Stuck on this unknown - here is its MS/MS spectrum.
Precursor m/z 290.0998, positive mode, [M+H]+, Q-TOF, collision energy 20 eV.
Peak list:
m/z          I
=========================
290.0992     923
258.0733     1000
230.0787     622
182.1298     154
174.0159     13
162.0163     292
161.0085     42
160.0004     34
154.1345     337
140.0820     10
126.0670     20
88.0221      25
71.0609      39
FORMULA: C11H19N3O2S2
SMILES: COC(=O)C(CC(C)C)Sc1nnc(N(C)C)s1
NAME: methyl 2-{[5-(dimethylamino)-1,3,4-thiadiazol-2-yl]sulfanyl}-4-methylpentanoate
